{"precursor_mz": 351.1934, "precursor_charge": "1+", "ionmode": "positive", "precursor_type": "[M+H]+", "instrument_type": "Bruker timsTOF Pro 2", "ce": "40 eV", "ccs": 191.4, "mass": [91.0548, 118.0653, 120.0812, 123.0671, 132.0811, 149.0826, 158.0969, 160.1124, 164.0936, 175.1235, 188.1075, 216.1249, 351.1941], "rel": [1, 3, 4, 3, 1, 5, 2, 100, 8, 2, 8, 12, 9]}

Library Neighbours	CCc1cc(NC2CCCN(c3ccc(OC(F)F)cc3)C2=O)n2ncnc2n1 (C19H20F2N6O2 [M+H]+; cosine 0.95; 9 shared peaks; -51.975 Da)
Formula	C19H22N6O
Fragments	216.1249 C11H14N5+, 188.1075 C12H14NO+, 164.0936 C7H10N5+, 160.1124 C11H14N+, 149.0826 C7H9N4+
Smiles	CCc1cc(NC2CCCN(c3ccc(C)cc3)C2=O)n2ncnc2n1
